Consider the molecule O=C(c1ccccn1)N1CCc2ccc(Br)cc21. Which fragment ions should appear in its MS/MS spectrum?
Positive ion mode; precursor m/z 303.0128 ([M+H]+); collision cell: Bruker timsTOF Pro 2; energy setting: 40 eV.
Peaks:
78.035=1000 [C5H4N+]; 106.030=129 [C6H4NO+]; 117.058=36 [C8H7N+]; 146.061=20 [C9H8NO+]; 223.087=78 [C14H11N2O+]; 224.095=75 [C14H12N2O+]
CCS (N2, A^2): 160.0
